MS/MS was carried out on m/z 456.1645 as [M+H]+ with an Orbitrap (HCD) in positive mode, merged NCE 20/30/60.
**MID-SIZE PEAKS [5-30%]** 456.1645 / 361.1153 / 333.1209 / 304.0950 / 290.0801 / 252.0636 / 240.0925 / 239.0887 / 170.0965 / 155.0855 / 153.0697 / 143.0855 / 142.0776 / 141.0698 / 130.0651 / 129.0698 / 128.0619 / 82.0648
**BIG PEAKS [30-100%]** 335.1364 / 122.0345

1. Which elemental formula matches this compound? C23H20F3N5O2
2. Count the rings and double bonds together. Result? 15
3. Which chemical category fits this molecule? Ethers
4. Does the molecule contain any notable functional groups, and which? urea, benzene ring, pyridine, trifluoromethyl
5. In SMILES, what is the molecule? O=C(Nc1cccnn1)N1CCC(=Cc2cccc(Oc3ccc(C(F)(F)F)cn3)c2)CC1
